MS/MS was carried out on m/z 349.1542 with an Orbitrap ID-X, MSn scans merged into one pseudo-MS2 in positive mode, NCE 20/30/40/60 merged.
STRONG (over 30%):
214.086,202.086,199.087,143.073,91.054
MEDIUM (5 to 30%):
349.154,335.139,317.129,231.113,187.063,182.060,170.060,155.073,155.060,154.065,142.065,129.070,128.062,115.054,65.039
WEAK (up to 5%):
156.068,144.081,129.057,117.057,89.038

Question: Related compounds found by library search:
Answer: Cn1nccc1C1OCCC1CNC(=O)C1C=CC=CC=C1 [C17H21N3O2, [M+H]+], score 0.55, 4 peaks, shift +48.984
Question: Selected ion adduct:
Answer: [M+H]+
Question: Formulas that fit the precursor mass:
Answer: C18H24ClF3O (+0.4 ppm), C16H21ClN6O (+1.1 ppm), C21H20N2O3 (-1.3 ppm), C14H20N8OS (-3.3 ppm); 33 CHNOPSFCl formulas within 5 ppm
Question: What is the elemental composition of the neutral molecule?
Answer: C21H20N2O3
Question: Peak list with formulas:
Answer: 231.113 C13H15N2O2+, 214.086 C13H12NO2+, 202.086 C12H12NO2+, 199.087 C12H11N2O+, 154.065 C11H8N+, 143.073 C10H9N+, 142.065 C10H8N+, 91.054 C7H7+
Question: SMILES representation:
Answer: COC(=O)c1ccc2[nH]c3c(c2c1)CCN(C(=O)Cc1ccccc1)C3
